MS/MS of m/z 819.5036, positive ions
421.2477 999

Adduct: [2M+Na]+
Neutral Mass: 398.2569
Formula: C24H34N2O3
Instrument: Bruker timsTOF Pro 2
Collision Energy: 40 eV
Ccs: 288.6
